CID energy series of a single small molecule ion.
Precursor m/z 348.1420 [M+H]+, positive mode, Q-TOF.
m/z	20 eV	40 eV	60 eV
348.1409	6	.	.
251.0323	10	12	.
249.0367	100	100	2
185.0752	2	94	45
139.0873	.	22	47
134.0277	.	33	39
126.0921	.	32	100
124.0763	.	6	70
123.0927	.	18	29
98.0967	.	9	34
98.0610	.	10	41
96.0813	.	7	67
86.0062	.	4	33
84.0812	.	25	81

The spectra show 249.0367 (C8H13N2O3S2+) as the strongest signal at low energy, with 126.0921 (C7H12NO+) taking its place at high energy.
- Main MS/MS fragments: 249.0367 C8H13N2O3S2+, 185.0752 C8H13N2OS+, 139.0873 C7H11N2O+, 134.0277 C4H8NO2S+, 126.0921 C7H12NO+, 124.0763 C7H10NO+, 123.0927 C7H11N2+, 98.0967 C6H12N+
- What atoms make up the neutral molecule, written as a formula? C14H25N3O3S2
- Assigned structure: CC1CCCCN1S(=O)(=O)N1CSCC1C(=O)N1CCCC1
